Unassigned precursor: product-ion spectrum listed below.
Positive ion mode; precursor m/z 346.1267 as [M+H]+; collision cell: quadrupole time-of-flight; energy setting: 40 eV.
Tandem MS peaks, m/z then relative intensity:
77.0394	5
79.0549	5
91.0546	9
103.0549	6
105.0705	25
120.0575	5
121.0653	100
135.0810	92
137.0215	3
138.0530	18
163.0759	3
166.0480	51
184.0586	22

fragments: 184.0586 C6H9F3NO2+; 166.0480 C6H7F3NO+; 138.0530 C5H7F3N+; 121.0653 C8H9O+; 91.0546 C7H7+
diagnostic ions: 91.0546 = benzyl/tropylium
formula: C16H18F3NO4
smiles: COc1cccc(CCC(=O)N2CC(C(=O)O)C(C(F)(F)F)C2)c1
